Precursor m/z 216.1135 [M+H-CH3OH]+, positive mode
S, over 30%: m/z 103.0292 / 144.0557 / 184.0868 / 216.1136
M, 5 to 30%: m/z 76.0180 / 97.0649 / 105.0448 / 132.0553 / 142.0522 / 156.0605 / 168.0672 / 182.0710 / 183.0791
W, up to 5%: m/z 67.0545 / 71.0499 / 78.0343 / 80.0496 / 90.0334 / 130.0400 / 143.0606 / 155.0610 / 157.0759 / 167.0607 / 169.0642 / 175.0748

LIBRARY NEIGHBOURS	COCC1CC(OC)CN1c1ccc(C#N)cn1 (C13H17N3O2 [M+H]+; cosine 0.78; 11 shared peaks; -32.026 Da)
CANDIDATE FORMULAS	C13H17N3O2 (+1.5 ppm), C8H18ClN7 (+4.9 ppm), C11H22NO3P (-5.2 ppm); 6 CHNOPSFCl formulas within 10 ppm
FORMULA	C13H17N3O2
SMILES	COCC1CC(OC)CN1c1ncccc1C#N
INSTRUMENT	Bruker timsTOF Pro 2
COLLISION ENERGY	stepped 20/40/60 eV
CCS	143.1
